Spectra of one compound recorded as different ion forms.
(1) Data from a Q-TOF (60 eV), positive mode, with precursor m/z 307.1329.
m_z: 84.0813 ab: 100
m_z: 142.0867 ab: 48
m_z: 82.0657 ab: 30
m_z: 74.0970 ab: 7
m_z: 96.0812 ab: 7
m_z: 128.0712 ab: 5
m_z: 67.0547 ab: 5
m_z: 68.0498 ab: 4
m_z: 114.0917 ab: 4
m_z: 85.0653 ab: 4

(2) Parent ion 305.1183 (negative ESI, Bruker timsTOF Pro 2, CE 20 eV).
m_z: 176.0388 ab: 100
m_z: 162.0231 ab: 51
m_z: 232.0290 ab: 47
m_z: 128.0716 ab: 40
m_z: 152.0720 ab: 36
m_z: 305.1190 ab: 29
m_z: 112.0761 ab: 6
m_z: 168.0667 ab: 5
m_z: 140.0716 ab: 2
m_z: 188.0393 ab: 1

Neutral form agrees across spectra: 306.1256 from 307.1329 as [M+H]+, 306.1256 from 305.1183 as [M-H]-.
FORMULA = C12H22N2O5S
FRAGMENTS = from the [M-H]- precursor, 232.0290 C8H10NO5S-, 176.0388 C6H10NO3S-, 162.0231 C5H8NO3S-, 152.0720 C8H10NO2-, 128.0716 C6H10NO2-
SMILES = CCN(CC)S(=O)(=O)CC(=O)N1CCC(C)(C(=O)O)C1
NAME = 1-[2-(diethylsulfamoyl)acetyl]-3-methylpyrrolidine-3-carboxylic acid
